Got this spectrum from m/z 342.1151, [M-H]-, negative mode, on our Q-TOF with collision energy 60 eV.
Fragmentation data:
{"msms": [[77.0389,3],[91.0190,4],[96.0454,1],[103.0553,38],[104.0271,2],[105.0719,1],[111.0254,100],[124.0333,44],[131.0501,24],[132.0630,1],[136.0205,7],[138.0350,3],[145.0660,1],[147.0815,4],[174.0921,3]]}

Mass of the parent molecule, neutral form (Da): 343.1220. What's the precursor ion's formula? C19H17FNO4-. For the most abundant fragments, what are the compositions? 136.0205 C7H3FNO-; 131.0501 C9H7O-; 124.0333 C7H5FO-; 111.0254 C6H4FO-; 103.0553 C8H7-. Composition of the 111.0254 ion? C6H4FO-. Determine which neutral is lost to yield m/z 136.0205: C12H14O3. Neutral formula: C19H18FNO4. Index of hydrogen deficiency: 11. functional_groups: carboxylic acid, amide, benzene ring, aryl fluoride. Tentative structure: O=C(O)c1ccccc1CCC(=O)N1CCOc2ccc(F)cc2C1.
